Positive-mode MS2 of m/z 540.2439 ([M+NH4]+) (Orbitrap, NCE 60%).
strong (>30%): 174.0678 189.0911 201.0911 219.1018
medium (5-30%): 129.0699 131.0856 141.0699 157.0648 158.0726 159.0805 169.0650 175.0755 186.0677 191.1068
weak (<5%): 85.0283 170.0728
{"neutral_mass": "522.2101", "fragments": "219.1018 C13H15O3+; 201.0911 C13H13O2+; 189.0911 C12H13O2+; 174.0678 C11H10O2+; 159.0805 C11H11O+", "formula": "C26H34O11", "rdbe": "10", "class": "Lignans, neolignans and related compounds > Lignan glycosides", "np_class": "Shikimates and Phenylpropanoids / Lignans / Arylnaphthalene and aryltetralin lignans", "groups": "phenol, alcohol, methoxy, glycoside, benzene ring", "smiles": "COc1cc(C2c3cc(O)c(OC)cc3CC(CO)C2COC2OC(CO)C(O)C(O)C2O)ccc1O", "name": "Isolariciresinol 9'-O-glucoside", "reported_from": "Sedum sarmentosum, Eucalyptus globulus, Myrsine seguinii and 1 more"}
